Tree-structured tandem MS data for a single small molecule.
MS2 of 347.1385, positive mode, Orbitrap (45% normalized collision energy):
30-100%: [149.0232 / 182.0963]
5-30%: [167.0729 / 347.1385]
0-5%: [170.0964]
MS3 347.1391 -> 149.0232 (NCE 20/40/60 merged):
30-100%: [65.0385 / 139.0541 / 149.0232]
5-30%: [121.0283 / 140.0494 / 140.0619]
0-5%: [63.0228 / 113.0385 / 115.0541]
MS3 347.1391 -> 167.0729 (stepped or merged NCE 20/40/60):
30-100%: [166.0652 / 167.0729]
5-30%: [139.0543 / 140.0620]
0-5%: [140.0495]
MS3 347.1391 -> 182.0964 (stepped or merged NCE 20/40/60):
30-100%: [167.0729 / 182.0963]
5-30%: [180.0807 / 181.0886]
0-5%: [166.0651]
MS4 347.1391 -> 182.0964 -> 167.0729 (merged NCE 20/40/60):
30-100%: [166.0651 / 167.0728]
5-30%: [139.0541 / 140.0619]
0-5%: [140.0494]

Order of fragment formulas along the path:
C21H19N2O3+ -(C13H14N2)-> C8H5O3+
C21H19N2O3+ -(C9H10NO3)-> C12H9N+
C21H19N2O3+ -(C8H7NO3)-> C13H12N+ -(CH3)-> C12H9N+
Question: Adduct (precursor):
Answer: [M+H]+
Question: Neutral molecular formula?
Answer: C21H18N2O3
Question: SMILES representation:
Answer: Cc1cccc(-c2ncccc2CNC(=O)c2ccc3c(c2)OCO3)c1
Question: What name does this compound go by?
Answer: N-{[2-(3-METHYLPHENYL)PYRIDIN-3-YL]METHYL}-2H-1,3-BENZODIOXOLE-5-CARBOXAMIDE
